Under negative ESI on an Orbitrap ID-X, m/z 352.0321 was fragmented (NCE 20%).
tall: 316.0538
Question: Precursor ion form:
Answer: [M+Cl]-
Question: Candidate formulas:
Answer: C12H10F3N3O4 (+1.1 ppm), C8H15ClF2N5O2P (+2.2 ppm), C10H21ClNO4PS (+3.0 ppm), C7H14ClF2N7OS (-3.2 ppm); 34 CHNOPSFCl formulas within 5 ppm
Question: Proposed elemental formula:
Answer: C12H10F3N3O4
Question: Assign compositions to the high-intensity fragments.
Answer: 316.0538 C12H9F3N3O4-
Question: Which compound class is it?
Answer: Organoheterocyclic compounds > Azolidines > Imidazolidines
Question: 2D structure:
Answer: c1cc([N+](=O)[O-])c(C(F)(F)F)cc1N1C(=O)NC(C)(C)C1=O
Question: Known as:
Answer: nilutamide
